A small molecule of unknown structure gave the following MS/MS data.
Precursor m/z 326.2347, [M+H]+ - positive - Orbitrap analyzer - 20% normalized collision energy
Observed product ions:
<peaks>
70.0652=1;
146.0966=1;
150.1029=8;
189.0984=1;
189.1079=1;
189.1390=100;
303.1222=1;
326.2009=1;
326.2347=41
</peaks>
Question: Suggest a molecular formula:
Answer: C19H27N5
Question: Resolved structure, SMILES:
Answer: Cc1ccccc1N1CCN(CCc2nnc3n2CCCC3)CC1
Question: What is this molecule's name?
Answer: Dapiprazole
